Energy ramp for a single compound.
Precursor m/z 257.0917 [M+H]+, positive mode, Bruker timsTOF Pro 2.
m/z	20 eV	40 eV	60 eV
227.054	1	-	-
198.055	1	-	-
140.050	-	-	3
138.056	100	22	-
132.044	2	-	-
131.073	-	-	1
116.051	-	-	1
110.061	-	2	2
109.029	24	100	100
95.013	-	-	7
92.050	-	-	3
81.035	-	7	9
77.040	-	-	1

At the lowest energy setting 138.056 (C7H8NO2+) is the base peak; at the highest, 109.029 (C6H5O2+) is.
{"formula": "C14H12N2O3", "smiles": "CNC(=O)c1occc1COc1cccc(C#N)c1", "name": "3-[(3-cyanophenoxy)methyl]-N-methylfuran-2-carboxamide"}
